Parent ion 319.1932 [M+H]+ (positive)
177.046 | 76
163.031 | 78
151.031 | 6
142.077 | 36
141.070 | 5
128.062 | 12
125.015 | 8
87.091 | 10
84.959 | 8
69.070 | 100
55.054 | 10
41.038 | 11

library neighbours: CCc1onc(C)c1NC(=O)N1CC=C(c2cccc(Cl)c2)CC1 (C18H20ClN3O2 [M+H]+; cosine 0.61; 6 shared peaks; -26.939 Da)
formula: C19H27ClN2
precursor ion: C19H28ClN2+
smiles: CC1(C)CCC(CN2CCNCC2)=C(c2ccc(Cl)cc2)C1
instrument: Orbitrap ID-X
collision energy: 60% (normalized)
